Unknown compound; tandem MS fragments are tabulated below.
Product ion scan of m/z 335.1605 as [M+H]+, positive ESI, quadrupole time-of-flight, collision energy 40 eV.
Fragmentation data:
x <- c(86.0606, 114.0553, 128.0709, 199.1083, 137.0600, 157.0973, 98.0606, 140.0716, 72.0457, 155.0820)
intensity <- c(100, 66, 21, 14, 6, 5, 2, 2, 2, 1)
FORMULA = C17H22N2O5
SMILES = COc1ccc2c(c1)OCCN(C(=O)C1CN(C(C)=O)CCO1)C2
